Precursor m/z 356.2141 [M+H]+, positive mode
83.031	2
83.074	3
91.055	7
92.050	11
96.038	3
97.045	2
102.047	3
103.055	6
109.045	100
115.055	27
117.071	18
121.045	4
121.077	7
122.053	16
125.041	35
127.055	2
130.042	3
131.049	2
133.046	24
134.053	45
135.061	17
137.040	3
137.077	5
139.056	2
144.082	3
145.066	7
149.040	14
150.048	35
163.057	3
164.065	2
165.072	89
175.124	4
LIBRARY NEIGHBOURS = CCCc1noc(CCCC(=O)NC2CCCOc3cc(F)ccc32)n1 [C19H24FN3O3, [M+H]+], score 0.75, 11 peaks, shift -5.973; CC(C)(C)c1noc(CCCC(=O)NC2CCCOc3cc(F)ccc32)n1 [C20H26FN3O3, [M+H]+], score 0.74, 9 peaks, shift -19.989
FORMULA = C21H26FN3O
FRAGMENTS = 165.072 C10H10FO+; 134.053 C9H7F+; 109.045 C7H6F+
RDBE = 10
GROUPS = methoxy, secondary amine, tertiary amine, benzene ring, pyridine, piperidine, aryl fluoride
SMILES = COc1ccc2c(c1F)CCC2NC1CCN(Cc2ccccn2)CC1
NAME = N-(4-fluoro-5-methoxy-2,3-dihydro-1H-inden-1-yl)-1-[(pyridin-2-yl)methyl]piperidin-4-amine
INSTRUMENT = Bruker timsTOF Pro 2
COLLISION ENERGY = 60 eV
CCS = 184.5
